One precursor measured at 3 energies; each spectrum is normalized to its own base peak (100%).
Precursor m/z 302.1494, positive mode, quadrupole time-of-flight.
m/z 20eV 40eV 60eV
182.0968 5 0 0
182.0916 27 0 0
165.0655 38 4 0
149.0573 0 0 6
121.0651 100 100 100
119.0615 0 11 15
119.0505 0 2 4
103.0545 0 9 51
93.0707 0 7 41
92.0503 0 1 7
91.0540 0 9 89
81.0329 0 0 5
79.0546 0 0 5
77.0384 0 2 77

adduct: [M+H]+
fragments: 182.0916 C8H12N3O2+, 165.0655 C8H9N2O2+, 121.0651 C8H9O+, 119.0615 C7H7N2+, 103.0545 C8H7+, 93.0707 C7H9+, 91.0540 C7H7+, 77.0384 C6H5+
formula: C16H19N3O3
smiles: O=C(NC1CCCc2occc21)c1c[nH]nc1C1CCOC1
